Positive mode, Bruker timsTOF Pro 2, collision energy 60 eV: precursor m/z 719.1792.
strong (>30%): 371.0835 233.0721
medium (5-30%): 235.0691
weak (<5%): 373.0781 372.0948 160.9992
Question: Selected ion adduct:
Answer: [2M+Na]+
Question: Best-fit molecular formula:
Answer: C17H17FN2O3S
Question: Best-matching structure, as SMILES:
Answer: O=C(c1cccs1)N1CCCN(C(=O)c2c(O)cccc2F)CC1
